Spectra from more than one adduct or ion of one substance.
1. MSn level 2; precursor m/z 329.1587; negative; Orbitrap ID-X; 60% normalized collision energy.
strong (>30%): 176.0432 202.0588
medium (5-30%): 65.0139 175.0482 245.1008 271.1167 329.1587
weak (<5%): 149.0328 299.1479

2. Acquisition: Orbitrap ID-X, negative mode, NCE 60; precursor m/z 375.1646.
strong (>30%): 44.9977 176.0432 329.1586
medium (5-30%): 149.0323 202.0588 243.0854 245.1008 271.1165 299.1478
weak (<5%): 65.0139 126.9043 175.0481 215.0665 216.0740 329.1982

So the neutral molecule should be 330.1660 from 329.1587 as [M-H]-, 330.1664 from 375.1646 as [M+HCOO]-.
1. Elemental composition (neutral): C15H21F3N4O
2. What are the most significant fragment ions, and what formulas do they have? from the [M-H]- precursor, 271.1167 C12H14F3N4-, 245.1008 C10H12F3N4-, 202.0588 C8H7F3N3-, 176.0432 C6H5F3N3-, 175.0482 C7H6F3N2-
3. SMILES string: Cc1nc(NC2CCN(C3CCOCC3)C2)cc(C(F)(F)F)n1
